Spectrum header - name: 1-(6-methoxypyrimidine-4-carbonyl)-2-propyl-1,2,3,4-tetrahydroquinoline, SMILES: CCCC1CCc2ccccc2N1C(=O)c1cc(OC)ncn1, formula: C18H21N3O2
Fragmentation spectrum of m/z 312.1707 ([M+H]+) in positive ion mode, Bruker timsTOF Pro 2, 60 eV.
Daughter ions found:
77.0390 34
82.0289 47
115.0549 44
117.0578 37
118.0655 36
128.0502 69
130.0659 63
131.0702 33
132.0447 29
132.0817 100
154.0653 25
168.0794 52
169.0793 40
173.0713 25
181.0767 31
Ion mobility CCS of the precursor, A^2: 174.5
